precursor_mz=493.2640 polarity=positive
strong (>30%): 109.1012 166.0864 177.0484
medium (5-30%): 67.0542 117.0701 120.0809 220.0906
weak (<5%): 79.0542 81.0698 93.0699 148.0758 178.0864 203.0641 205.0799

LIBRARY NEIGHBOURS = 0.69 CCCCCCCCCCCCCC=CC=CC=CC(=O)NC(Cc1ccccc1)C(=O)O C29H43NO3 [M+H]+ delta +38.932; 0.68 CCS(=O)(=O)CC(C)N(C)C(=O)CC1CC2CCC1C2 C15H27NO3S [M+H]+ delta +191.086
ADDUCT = [M+H]+
NEUTRAL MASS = 492.2559
CANDIDATE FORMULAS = C25H37FN4O3S (-0.6 ppm), C22H35F3N4O5 (+1.6 ppm), C28H36N4O2S (+1.7 ppm), C15H32F4N10O4 (+4.7 ppm); 98 CHNOPSFCl formulas within 5 ppm
FORMULA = C28H36N4O2S
FRAGMENTS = 177.0484 C9H9N2S+, 166.0864 C9H12NO2+, 120.0809 C8H10N+, 109.1012 C8H13+, 67.0542 C5H7+
NAME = Lurasidone
SMILES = O=C1C2C3CCC(C3)C2C(=O)N1CC1CCCCC1CN1CCN(c2nsc3ccccc23)CC1
INSTRUMENT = Orbitrap ID-X
COLLISION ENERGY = 60% (normalized)
